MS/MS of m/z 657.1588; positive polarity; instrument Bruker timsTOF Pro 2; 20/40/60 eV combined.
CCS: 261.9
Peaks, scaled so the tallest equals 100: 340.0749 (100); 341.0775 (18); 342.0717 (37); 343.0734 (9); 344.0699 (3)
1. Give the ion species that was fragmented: [2M+Na]+
2. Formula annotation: C14H20ClNO3S
